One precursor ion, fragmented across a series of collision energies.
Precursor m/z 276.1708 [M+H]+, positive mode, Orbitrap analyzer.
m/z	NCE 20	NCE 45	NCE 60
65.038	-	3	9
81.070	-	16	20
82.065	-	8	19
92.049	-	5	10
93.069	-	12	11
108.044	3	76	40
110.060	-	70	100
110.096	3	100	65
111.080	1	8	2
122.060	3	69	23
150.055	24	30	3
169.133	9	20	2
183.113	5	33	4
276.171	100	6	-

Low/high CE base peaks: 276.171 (C15H22N3O2+) / 110.060 (C6H8NO+).
1. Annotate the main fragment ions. 183.113 C9H15N2O2+, 169.133 C9H17N2O+, 150.055 C8H8NO2+, 122.060 C7H8NO+, 110.096 C7H12N+, 110.060 C6H8NO+, 108.044 C6H6NO+, 93.069 C7H9+
2. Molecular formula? C15H21N3O2
3. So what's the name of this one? N-{octahydrocyclopenta[b]pyrrol-3a-yl}-2-[(pyridin-2-yl)methoxy]acetamide
4. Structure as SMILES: O=C(COCc1ccccn1)NC12CCCC1NCC2
